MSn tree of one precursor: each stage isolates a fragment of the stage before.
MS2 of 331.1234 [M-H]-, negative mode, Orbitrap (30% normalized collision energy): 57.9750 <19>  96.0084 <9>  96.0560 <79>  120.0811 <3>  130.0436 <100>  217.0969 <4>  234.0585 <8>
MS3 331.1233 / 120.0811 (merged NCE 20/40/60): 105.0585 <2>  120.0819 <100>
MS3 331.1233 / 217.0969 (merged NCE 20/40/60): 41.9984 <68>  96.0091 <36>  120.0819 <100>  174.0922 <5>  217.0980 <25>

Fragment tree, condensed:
C16H19N4O2S-, minus C8H9N3O2S gives C8H10N-
Formula	C16H20N4O2S
Smiles	C(C(=O)Nc1cc(C)cc(C)c1)C1SC(NN=C(C)C)=NC1=O
